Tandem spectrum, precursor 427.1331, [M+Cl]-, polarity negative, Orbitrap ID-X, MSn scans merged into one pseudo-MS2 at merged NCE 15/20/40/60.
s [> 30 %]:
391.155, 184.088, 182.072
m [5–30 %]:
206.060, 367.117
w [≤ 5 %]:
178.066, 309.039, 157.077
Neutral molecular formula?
C25H20N4O
Proposed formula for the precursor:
C25H20ClN4O-
Exercise: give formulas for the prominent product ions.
391.155 C25H19N4O-, 206.060 C14H8NO-, 184.088 C11H10N3-, 182.072 C11H8N3-, 178.066 C13H8N-
What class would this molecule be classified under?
Fluorenes
Which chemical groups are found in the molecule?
urea, benzene ring, pyrimidine
Which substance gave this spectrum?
TrkA-IN-1
What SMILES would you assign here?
Cc1ncc(NC(=O)NC2c3ccccc3-c3ccccc32)c(-c2ccccc2)n1
